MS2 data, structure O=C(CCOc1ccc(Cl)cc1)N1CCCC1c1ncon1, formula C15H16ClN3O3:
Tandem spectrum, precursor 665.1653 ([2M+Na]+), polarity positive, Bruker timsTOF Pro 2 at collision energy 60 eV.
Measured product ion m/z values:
'70.0649','26'[C4H8N+] '71.0752','2' '140.0721','2'[C7H10NO2+] '140.0850','2' '147.0693','2' '344.0767','100'[C15H16ClN3NaO3+]
CCS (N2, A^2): 235.5
